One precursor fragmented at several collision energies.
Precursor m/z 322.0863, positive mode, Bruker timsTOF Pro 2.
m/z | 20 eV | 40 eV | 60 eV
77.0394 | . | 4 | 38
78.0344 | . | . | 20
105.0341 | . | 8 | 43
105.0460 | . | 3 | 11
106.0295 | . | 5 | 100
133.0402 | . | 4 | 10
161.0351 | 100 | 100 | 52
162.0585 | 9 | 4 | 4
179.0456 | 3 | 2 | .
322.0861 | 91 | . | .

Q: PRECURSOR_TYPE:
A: [M+H]+
Q: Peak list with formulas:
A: 161.0351 C8H5N2O2+; 133.0402 C7H5N2O+; 105.0460 C6H5N2+; 105.0341 C7H5O+; 78.0344 C5H4N+; 77.0394 C6H5+
Q: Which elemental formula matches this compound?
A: C14H15N3O4S
Q: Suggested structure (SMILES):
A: O=C(c1cc(-c2ccco2)[nH]n1)N1CC2CCS(=O)(=O)C2C1
Q: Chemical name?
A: (3aS,6aS)-5-[5-(furan-2-yl)-1H-pyrazole-3-carbonyl]-hexahydro-2H-1lambda6-thieno[2,3-c]pyrrole-1,1-dione
